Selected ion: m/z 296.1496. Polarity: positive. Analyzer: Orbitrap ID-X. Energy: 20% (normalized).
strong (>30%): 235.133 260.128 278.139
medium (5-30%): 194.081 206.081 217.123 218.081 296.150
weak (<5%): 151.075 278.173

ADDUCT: [M+H]+
FORMULA: C15H21NO5
FRAGMENTS: 278.139 C15H20NO4+, 260.128 C15H18NO3+, 235.133 C14H19O3+
NEUTRAL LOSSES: H2O (water) to 278.139, H4O2 (two waters) to 260.128
CLASS: Isoindoles
SMILES: COc1c(C)c(OCC(O)C(C)(C)O)cc2c1CNC2=O
NAME: Arcopiniol C
